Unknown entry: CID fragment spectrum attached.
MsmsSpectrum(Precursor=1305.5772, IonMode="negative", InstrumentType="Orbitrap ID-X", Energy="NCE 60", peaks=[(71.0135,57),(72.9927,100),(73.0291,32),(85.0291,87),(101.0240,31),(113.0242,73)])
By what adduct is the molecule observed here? [M-H]-. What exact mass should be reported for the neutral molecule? 1306.5830. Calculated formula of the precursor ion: C61H93O30-. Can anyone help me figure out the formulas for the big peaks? 113.0242 C5H5O3-; 85.0291 C4H5O2-; 72.9927 C2HO3-. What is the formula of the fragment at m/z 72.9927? C2HO3-. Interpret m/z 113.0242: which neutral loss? C56H88O27. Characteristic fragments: 113.0242 = hexuronic-acid or hexose ring fragment. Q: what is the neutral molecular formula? C61H94O30. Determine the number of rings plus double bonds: 15. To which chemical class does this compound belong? Prenol lipids / Terpene glycosides. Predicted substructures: carboxylic acid; ester; alcohol; glycoside. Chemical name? Herniariasaponin 7. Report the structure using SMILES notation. C1(OC2C(O)CC3(C)C(CCC4(C)C3CC=C3C5CC(C)(C)CCC5(C(=O)OC5OC(C)C(OC(C)=O)C(OC6OCC(O)(CO)C6O)C5OC5OC(C)C(O)C(OC6OC(CO)C(O)C(O)C6O)C5O)CCC34C)C2(C)C(=O)O)OC(C(=O)O)C(O)C(O)C1O.
